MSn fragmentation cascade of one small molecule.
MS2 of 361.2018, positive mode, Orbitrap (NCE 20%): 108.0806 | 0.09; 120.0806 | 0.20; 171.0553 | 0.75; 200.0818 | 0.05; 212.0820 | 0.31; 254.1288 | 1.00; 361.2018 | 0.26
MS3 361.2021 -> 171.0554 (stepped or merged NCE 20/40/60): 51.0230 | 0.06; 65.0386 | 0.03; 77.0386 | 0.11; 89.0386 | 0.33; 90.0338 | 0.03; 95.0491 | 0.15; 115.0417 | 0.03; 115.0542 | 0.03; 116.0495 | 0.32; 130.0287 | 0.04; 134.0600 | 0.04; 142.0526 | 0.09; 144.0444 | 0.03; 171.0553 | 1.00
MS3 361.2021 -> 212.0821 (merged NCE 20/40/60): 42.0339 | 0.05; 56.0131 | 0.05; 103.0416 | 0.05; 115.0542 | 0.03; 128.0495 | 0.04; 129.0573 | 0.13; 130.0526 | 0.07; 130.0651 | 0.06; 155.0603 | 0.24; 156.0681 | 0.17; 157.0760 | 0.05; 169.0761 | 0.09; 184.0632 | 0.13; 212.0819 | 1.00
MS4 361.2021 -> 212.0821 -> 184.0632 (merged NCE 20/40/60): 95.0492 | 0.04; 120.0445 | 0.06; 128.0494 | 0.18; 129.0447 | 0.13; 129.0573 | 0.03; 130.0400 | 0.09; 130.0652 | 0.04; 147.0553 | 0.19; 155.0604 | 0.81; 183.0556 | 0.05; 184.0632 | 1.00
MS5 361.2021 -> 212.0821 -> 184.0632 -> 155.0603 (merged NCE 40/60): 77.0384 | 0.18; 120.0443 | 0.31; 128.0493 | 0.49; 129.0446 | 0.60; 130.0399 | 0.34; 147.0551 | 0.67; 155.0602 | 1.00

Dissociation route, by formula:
C22H25N4O+ -(C12H18N2)-> C10H7N2O+
C22H25N4O+ -(C10H15N)-> C12H10N3O+ -(CH2N)-> C11H8N2O+ -(CHO)-> C10H7N2+
- Adduct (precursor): [M+H]+
- Formula: C22H24N4O
- Give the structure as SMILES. c1cccc(N(C)C2CCN(C(=O)c3ccnn3-c3ccccc3)CC2)c1
